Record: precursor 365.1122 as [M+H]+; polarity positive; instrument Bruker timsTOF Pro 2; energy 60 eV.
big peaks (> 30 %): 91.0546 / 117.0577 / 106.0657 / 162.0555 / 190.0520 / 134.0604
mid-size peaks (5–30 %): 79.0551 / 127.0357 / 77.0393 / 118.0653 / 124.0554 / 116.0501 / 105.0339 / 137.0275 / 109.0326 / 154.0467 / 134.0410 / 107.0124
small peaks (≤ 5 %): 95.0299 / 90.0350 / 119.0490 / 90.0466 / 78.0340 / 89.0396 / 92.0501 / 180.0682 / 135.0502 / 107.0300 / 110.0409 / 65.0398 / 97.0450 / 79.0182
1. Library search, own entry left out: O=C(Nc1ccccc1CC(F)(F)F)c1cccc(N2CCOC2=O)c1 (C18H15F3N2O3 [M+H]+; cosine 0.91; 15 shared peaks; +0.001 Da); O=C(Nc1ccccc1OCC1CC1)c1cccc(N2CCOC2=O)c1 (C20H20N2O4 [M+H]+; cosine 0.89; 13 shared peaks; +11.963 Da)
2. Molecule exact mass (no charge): 364.1035
3. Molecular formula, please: C18H15F3N2O3
4. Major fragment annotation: 162.0555 C9H8NO2+, 134.0604 C8H8NO+, 124.0554 C7H7FN+, 118.0653 C8H8N+, 117.0577 C8H7N+
5. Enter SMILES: O=C1OCCN1c1cccc(C(=O)N(CC(F)F)c2ccc(F)cc2)c1
